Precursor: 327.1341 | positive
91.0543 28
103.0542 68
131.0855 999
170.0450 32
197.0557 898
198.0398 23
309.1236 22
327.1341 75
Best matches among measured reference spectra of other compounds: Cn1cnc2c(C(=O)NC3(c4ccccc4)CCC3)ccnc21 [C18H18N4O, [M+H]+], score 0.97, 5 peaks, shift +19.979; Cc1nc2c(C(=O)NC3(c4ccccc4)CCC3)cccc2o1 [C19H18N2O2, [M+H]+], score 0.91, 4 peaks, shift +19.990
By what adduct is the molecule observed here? [M+H]+
Elemental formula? C18H18N2O4
Formula, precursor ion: C18H19N2O4+
For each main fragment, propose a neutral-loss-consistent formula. 197.0557 C8H9N2O4+, 131.0855 C10H11+, 103.0542 C8H7+
Lost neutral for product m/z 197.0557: C10H10
Which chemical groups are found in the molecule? carboxylic acid; amide; methoxy; benzene ring; pyridine
Suggested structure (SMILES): COc1cc(C(=O)O)nc(C(=O)NCC2(c3ccccc3)CC2)c1
Instrument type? Orbitrap ID-X
Which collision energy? NCE 20%
